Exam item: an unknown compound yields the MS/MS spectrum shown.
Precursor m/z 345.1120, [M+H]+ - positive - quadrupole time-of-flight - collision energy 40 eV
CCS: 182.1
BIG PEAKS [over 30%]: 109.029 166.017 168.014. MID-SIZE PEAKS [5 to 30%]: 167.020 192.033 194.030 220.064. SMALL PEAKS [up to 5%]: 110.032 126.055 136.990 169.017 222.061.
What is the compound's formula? C17H17ClN4O2. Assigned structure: Cc1ccc(C(=O)NC2CCN(c3ncc(C#N)cc3Cl)CC2)o1. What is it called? N-[1-(3-chloro-5-cyanopyridin-2-yl)piperidin-4-yl]-5-methylfuran-2-carboxamide.
